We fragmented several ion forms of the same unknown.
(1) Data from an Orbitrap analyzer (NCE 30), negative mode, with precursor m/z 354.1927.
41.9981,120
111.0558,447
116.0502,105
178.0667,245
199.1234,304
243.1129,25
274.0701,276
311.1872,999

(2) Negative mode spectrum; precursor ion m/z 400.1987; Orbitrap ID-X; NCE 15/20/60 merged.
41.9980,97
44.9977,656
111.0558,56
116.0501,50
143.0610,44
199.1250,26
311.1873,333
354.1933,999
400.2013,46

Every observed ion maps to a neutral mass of 355.2000 from 354.1927 as [M-H]-, 355.2005 from 400.1987 as [M+HCOO]-.
Q: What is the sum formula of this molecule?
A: C19H25N5O2
Q: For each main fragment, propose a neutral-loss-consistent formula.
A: from the [M+HCOO]- precursor, 354.1933 C19H24N5O2-; 311.1873 C18H23N4O-; 143.0610 C9H7N2-; 111.0558 C5H7N2O-; 41.9980 CNO-
Q: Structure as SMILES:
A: CC(C)(C)c1nn(-c2ccccc2)cc1C(=O)NC1CCN(C(N)=O)C1
